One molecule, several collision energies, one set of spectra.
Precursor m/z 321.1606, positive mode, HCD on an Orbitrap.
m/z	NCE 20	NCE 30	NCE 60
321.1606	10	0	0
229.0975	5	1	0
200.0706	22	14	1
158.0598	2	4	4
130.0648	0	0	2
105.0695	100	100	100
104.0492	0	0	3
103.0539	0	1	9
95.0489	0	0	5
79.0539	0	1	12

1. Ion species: [M+H]+
2. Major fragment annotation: 200.0706 C12H10NO2+; 105.0695 C8H9+; 79.0539 C6H7+
3. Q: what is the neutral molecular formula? C20H20N2O2
4. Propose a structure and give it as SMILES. Cc1ccccc1CNC(=O)CCc1conc1-c1ccccc1
5. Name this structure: N-[(2-METHYLPHENYL)METHYL]-3-(3-PHENYL-1,2-OXAZOL-4-YL)PROPANAMIDE
